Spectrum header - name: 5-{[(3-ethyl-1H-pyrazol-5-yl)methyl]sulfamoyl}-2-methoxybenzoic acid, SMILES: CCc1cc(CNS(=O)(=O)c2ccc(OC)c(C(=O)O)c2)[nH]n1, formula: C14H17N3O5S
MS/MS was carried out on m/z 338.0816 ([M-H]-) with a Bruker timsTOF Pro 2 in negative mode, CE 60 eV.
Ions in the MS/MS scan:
low (0-5%): 79.981 [H2NO2S-]
mid (5-30%): 170.999 [C6H5NO3S-]	186.023 [C7H8NO3S-]
high (30-100%): 107.039
Collision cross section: 167.2
